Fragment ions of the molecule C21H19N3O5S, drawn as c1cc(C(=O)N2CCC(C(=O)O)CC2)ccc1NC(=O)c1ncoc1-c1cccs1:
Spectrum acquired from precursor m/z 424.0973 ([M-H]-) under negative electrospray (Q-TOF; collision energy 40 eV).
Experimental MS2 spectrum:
Product m/z,Abundance
150.0022,100
273.0885,16
424.0980,12
229.0983,12
122.0073,10
65.9988,7
203.1195,7
128.0727,6
118.0305,6
247.1089,4
380.1081,4
269.0374,3
